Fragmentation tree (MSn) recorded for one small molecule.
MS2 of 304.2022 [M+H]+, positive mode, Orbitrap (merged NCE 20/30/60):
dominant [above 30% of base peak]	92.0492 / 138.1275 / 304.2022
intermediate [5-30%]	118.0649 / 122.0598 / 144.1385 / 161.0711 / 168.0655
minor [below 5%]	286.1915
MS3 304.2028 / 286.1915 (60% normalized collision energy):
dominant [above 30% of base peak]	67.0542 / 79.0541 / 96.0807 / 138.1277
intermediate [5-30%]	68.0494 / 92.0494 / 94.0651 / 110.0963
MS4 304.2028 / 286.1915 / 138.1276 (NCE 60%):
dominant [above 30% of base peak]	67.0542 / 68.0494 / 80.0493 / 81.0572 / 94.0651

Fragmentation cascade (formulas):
C17H26N3O2+, minus H2O gives C17H24N3O+, minus C8H8N2O gives C9H16N+
{"formula": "C17H25N3O2", "smiles": "COc1cc(C)cnc1C(=O)NCC1CCN(C2CC2)CC1"}
